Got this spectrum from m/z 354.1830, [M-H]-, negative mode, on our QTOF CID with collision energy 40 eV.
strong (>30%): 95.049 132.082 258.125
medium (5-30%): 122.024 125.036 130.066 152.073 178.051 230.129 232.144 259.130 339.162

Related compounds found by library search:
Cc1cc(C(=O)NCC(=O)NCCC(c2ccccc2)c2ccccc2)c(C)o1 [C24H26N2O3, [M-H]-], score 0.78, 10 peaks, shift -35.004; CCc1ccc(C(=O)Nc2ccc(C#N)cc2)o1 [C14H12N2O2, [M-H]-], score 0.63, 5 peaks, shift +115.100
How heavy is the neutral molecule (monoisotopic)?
355.1896
Which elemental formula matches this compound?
C20H25N3O3
Top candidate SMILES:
Cc1cc(C(=O)NCC(=O)NCCN2CCCc3ccccc32)c(C)o1
